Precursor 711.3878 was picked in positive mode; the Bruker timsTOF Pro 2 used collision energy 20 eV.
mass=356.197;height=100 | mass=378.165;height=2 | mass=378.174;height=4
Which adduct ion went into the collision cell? [2M+H]+
Proposed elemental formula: C20H25N3O3
What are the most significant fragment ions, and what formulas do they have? 356.197 C20H26N3O3+
